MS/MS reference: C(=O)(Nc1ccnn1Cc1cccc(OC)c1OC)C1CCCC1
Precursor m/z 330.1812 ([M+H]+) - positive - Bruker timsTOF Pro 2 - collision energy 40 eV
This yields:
- Large, above 30% of base peak: 136.0526
- Medium, 5-30%: 151.0764 [C9H11O2+]; 135.0446 [C8H7O2+]; 91.0549 [C7H7+]
- Small, below 5%: 123.0809 [C8H11O+]; 121.0657 [C8H9O+]
